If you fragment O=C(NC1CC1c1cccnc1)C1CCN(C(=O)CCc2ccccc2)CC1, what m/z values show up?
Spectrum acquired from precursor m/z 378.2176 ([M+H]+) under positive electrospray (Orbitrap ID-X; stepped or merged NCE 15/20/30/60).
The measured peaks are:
84.080 70 C5H10N+
91.054 14 C7H7+
105.069 40 C8H9+
112.075 85 C6H10NO+
118.065 36 C8H8N+
135.091 21 C8H11N2+
246.160 35 C14H20N3O+
378.217 100 C23H28N3O2+
